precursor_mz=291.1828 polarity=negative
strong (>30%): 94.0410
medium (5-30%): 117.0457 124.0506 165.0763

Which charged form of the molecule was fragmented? [M-H]-
Possible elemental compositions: C15H24N4O2 (+0.5 ppm), C12H25FN4O3 (-3.4 ppm), C8H21FN10O (+5.8 ppm); 12 CHNOPSFCl formulas within 10 ppm
Which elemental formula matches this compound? C15H24N4O2
Which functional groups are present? amide
Structural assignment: CCNC(=O)c1ccc(NCC2CCOC2C(C)C)nn1
Instrument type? Bruker timsTOF Pro 2
CE: 60 eV
Collision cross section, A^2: 179.9
